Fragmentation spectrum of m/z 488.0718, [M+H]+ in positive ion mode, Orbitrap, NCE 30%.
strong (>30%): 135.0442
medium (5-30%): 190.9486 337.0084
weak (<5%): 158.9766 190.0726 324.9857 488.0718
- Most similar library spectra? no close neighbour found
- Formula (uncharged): C22H19Cl2N5O2S
- Which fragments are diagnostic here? 135.0442 = methylenedioxybenzyl or methoxybenzoyl
- Can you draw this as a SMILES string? COc1ccc(C(=O)NCCc2nnc3ccc(SCc4ccc(Cl)cc4Cl)nn23)cc1
